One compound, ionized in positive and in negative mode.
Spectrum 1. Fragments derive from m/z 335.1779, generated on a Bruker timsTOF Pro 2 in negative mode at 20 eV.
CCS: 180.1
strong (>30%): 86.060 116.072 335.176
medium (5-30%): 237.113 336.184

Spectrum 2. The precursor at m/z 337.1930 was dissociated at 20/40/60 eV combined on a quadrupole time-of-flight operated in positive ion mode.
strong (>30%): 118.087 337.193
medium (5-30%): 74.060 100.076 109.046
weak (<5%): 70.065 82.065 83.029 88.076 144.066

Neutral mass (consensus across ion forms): 336.1852 from 335.1779 as [M-H]-, 336.1857 from 337.1930 as [M+H]+
1. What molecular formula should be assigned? C18H25FN2O3
2. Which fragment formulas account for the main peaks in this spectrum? from the [M+H]+ precursor, 118.087 C5H12NO2+, 109.046 C7H6F+, 100.076 C5H10NO+, 88.076 C4H10NO+, 74.060 C3H8NO+
3. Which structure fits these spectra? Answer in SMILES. O=C(NCC1(c2ccc(F)cc2)CCCC1)N1CCOC(CO)C1
